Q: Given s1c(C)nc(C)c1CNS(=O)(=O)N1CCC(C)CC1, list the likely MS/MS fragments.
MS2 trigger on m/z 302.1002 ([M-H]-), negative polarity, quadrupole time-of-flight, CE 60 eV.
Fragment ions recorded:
ms2 = [(63.963,5),(70.996,100),(77.965,3),(78.973,12),(178.075,7)]
CCS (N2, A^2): 171.7
